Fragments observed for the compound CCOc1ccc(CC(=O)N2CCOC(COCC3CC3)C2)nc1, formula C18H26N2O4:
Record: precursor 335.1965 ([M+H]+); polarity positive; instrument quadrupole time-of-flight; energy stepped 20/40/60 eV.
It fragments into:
```text
335.1973(999) [C18H27N2O4+]
281.1501(306) [C14H21N2O4+]
263.1396(31) [C14H19N2O3+]
164.0714(92) [C9H10NO2+]
136.0765(337) [C8H10NO+]
118.0871(23) [C5H12NO2+]
108.0451(566) [C6H6NO+]
```
